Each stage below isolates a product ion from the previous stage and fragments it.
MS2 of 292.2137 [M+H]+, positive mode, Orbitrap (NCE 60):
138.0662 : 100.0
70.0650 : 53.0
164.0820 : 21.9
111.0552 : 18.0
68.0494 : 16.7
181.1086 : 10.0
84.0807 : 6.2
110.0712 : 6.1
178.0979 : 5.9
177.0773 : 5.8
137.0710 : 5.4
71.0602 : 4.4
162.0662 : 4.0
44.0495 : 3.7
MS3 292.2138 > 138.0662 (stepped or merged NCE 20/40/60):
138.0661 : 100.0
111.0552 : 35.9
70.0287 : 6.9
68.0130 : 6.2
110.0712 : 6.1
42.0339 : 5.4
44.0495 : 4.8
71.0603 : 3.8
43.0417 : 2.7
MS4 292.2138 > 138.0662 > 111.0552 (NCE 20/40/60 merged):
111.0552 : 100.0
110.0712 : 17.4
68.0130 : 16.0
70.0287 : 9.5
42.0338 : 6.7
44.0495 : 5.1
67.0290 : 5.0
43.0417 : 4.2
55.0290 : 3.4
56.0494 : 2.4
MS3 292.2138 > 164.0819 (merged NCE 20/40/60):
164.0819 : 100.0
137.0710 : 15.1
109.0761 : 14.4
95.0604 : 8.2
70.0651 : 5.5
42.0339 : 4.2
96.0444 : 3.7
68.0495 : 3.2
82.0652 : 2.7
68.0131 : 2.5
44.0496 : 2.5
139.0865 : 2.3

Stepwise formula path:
C15H26N5O+ -(C9H18N2)-> C6H8N3O+ -(CHN)-> C5H7N2O+
C15H26N5O+ -(C7H16N2)-> C8H10N3O+
formula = C15H25N5O
smiles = CC(C)Oc1cc(N2CCN(C3CCNC3)CC2)ncn1
